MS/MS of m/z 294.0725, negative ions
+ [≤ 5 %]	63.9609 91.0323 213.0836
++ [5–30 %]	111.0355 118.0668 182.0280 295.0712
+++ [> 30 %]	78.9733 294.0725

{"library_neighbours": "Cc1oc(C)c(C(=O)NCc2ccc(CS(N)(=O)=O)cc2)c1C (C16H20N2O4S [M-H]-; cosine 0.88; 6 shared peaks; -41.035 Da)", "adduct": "[M-H]-", "neutral_mass": "295.0791", "formula": "C13H14FN3O2S", "fragments": "182.0280 C8H8NO2S-, 118.0668 C8H8N-, 111.0355 C5H4FN2-, 78.9733 HNO2S-, 63.9609 O2S-", "smiles": "C(c1ccc(CNc2ncccc2F)cc1)S(N)(=O)=O", "instrument": "Bruker timsTOF Pro 2", "collision_energy": "stepped 20/40/60 eV", "ccs": "177.7"}
